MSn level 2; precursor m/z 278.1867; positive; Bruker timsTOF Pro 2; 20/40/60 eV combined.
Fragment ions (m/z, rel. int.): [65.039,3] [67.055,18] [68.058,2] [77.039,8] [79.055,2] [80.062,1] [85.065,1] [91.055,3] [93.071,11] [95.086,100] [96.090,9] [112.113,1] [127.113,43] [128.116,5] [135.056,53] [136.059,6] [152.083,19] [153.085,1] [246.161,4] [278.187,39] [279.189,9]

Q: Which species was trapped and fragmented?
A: [M+H]+
Q: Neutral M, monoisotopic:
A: 277.1790
Q: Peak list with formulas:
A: 135.056 C7H7N2O+; 127.113 C8H15O+; 95.086 C7H11+
Q: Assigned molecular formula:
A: C15H23N3O2
Q: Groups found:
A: amide, methoxy, pyrazole
Q: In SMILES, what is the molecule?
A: COC1(C)CC(NC(=O)c2n[nH]c3c2CCC3)C1(C)C
Q: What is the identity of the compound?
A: N-(3-methoxy-2,2,3-trimethylcyclobutyl)-1H,4H,5H,6H-cyclopenta[c]pyrazole-3-carboxamide
